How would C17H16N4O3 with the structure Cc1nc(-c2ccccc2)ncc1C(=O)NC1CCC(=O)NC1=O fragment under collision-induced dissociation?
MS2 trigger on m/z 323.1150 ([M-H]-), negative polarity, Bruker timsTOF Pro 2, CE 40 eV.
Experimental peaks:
| m/z | rel. int. |
|---|---|
| 82.0300 | 98 |
| 127.0516 | 40 |
| 128.0349 | 134 |
| 153.0304 | 39 |
| 169.0770 | 999 |
| 222.0673 | 359 |
| 305.1067 | 33 |
CCS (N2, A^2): 181.0
